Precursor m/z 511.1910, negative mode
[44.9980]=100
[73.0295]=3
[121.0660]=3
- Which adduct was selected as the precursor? [M+HCOO]-
- Exact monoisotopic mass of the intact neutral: 466.1922
- Empirical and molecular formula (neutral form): C25H32ClFO5
- What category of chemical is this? Steroids and steroid derivatives / Pregnane steroids
- Give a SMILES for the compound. CCC(=O)OC1(C(=O)CCl)C(C)CC2C3CCC4=CC(=O)C=CC4(C)C3(F)C(O)CC21C
- What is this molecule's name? Clobetasol propionate
- Instrument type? Orbitrap ID-X
- Which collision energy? NCE 60%
